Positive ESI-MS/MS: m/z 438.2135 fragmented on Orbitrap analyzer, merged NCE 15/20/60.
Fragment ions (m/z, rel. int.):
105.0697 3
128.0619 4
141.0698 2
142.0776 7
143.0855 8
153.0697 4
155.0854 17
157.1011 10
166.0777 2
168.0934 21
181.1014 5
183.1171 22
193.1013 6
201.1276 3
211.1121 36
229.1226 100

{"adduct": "[M+NH4]+", "neutral_mass": "420.1784", "precursor_ion": "C22H32NO8+", "fragments": "229.1226 C15H17O2+, 211.1121 C15H15O+, 193.1013 C15H13+, 183.1171 C14H15+, 181.1014 C14H13+", "formula": "C22H28O8", "rdbe": "9", "class": "Prenol lipids", "np_class": "Terpenoids > Sesquiterpenoids > Germacrane sesquiterpenoids", "groups": "ester; lactone; alcohol", "smiles": "C=C1C(=O)OC2C=C(C)C(OC(C)=O)CC=C(C)CC(OC(=O)C(=CCO)CO)C12", "main_family": "Asteraceae"}
